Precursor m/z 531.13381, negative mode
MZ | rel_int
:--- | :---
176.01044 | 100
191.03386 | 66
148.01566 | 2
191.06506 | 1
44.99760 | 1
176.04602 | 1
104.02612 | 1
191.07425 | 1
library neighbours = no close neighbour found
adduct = [M+HCOO]-
candidate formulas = C13H26F4N6O5S2 (+2.8 ppm), C21H26O13 (-3.6 ppm), C27H18N8S (-3.9 ppm); 215 CHNOPSFCl formulas within 5 ppm
formula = C21H26O13
np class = Shikimates and Phenylpropanoids > Coumarins
smiles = COc1cc2ccc(=O)oc2cc1OC1OC(COC2OCC(O)C(O)C2O)C(O)C(O)C1O
name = Fabiatrin
main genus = Atractylodes
instrument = Orbitrap ID-X
collision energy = 60% (normalized)
